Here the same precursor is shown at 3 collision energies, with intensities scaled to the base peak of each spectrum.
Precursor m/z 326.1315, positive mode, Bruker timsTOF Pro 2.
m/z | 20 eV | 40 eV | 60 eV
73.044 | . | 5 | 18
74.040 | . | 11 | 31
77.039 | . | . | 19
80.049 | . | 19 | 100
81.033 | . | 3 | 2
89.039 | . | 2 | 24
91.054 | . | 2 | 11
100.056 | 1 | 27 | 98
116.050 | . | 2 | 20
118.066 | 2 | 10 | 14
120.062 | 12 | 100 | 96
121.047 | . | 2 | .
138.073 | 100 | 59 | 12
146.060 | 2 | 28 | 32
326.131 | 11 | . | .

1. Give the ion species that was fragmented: [M+H]+
2. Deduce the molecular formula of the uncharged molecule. C15H17F2N3O3
3. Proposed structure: COc1cc(CNC(=O)N2CC(F)(F)CC2CO)ccc1C#N
4. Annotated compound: N-[(4-cyano-3-methoxyphenyl)methyl]-4,4-difluoro-2-(hydroxymethyl)pyrrolidine-1-carboxamide
